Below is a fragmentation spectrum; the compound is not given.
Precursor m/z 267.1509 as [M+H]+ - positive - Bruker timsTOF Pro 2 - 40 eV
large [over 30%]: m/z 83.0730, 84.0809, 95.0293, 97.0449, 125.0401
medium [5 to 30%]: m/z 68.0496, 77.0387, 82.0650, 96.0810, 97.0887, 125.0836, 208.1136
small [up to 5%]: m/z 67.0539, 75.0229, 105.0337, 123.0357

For [M+H]+ the neutral molecule weighs 267.1509 - 1.0073 = 266.1436.
Only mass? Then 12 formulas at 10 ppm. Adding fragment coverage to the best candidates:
C7H19FN8S -0.4 ppm, 49%
C14H19FN2O2 +2.1 ppm, 100%
C9H20ClFN6 +5.3 ppm, 59%
C17H18N2O +6.4 ppm, 46%
C7H16F2N8O +7.9 ppm, 55%
The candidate C14H19FN2O2 wins on explained fragment intensity; error +2.1 ppm, RDBE 6.
The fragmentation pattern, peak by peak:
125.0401 C7H6FO+, loss of C7H14N2O
97.0449 C6H6F+, loss of C8H14N2O2
95.0293 C6H4F+, loss of C8H16N2O2
84.0809 C5H10N+, loss of C9H10FNO2; tetrahydropyridinium (piperidine type)
83.0730 C5H9N+, loss of C9H11FNO2
Observed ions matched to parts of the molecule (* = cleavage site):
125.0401 *COc1cccc(F)c1
97.0449 *c1cccc(F)c1
95.0293 *c1cccc(F)c1
83.0730 *C1CCCN(*)C1
The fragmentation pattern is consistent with CNC1CCCN(C(=O)COc2cccc(F)c2)C1, formula C14H19FN2O2.
